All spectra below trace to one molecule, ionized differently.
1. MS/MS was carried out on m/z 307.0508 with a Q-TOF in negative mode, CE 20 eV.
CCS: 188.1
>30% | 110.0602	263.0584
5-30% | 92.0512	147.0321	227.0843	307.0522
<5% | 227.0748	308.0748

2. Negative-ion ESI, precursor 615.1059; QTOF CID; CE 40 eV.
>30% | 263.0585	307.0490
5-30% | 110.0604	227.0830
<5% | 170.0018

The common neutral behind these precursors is 308.0581 from 307.0508 as [M-H]-, 308.0566 from 615.1059 as [2M-H]-.
1. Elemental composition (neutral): C14H13ClN2O4
2. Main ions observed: from the [M-H]- precursor, 227.0843 C13H11N2O2-, 110.0602 C6H8NO-, 92.0512 C6H6N-
3. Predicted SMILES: Cc1noc(C)c1CC(=O)Nc1cc(Cl)cc(C(=O)O)c1
